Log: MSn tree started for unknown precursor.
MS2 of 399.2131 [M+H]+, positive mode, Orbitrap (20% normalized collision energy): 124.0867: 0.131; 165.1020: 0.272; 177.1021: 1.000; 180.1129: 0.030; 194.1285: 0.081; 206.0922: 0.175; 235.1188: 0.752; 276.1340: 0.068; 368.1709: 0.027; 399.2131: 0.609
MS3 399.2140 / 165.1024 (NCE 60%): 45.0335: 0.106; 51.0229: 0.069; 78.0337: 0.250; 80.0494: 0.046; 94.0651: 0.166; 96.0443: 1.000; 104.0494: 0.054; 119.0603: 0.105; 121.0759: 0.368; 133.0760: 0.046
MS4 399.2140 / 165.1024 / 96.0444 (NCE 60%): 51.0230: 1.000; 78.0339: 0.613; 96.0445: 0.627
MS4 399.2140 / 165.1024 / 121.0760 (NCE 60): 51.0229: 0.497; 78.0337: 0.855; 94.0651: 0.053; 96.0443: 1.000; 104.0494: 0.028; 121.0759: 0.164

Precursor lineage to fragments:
C20H27N6O3+, minus C11H14N4O2 gives C9H13N2O+, minus C4H7N gives C5H6NO+
C20H27N6O3+, minus C11H14N4O2 gives C9H13N2O+, minus C2H4O gives C7H9N2+
1. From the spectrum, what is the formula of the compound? C20H26N6O3
2. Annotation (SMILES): CN1C(=O)CC(C(=O)NCc2cccnc2N2CCOCC2)C1c1nccn1C
